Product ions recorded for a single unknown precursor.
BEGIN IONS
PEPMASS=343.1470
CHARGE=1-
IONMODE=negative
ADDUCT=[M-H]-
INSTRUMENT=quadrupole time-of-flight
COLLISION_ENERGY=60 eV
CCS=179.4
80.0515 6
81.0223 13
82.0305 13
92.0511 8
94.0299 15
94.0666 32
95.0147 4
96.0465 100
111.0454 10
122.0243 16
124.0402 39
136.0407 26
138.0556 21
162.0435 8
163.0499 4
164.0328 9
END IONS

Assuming [M-H]-, subtracting the adduct gives 343.1470 + 1.0073 = 344.1543 Da for the neutral.
Of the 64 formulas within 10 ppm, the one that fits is C19H21FN2O3 (+1.9 ppm, RDBE 10).
How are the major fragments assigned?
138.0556 C7H8NO2-, loss of C12H12FNO
136.0407 C7H6NO2-, loss of C12H14FNO
124.0402 C6H6NO2-, loss of C13H14FNO
122.0243 C6H4NO2-, loss of C13H16FNO
94.0666 C6H8N-, loss of C13H12FNO3
Note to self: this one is Cc1cc(O)cc(=O)n1CC(=O)NCC1(Cc2ccc(F)cc2)CC1, C19H21FN2O3.
